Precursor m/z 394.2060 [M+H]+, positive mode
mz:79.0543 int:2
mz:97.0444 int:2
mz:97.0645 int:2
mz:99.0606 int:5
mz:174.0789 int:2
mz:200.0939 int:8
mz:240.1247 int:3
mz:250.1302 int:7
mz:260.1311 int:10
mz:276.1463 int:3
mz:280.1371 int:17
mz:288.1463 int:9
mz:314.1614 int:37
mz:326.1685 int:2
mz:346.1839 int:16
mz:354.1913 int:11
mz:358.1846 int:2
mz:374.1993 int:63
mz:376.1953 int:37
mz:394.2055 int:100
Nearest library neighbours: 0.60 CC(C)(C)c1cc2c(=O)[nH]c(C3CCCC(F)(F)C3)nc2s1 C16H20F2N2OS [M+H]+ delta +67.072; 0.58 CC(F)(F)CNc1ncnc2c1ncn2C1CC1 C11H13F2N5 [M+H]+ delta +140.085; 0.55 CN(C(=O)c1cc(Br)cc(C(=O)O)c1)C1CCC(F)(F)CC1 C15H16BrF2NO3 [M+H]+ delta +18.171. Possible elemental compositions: C19H25F2N5O2 (+2.8 ppm), C11H29F2N7O4S (+4.4 ppm), C15H28FN5O6 (-9.3 ppm), C19H30F3NO2S (+9.6 ppm); 64 CHNOPSFCl formulas within 10 ppm. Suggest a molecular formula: C19H25F2N5O2. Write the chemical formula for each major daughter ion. 376.1953 C19H24F2N5O+; 374.1993 C19H25FN5O2+; 346.1839 C18H22F2N5+; 314.1614 C16H20N5O2+; 280.1371 C13H16F2N5+. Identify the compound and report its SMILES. OC1(Cn2cnc3c(N4C5CCCC4CC(F)(F)C5)ncnc32)CCOCC1. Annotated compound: 4-[(6-{3,3-difluoro-9-azabicyclo[3.3.1]nonan-9-yl}-9H-purin-9-yl)methyl]oxan-4-ol. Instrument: Bruker timsTOF Pro 2. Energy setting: 40 eV. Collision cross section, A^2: 192.5.
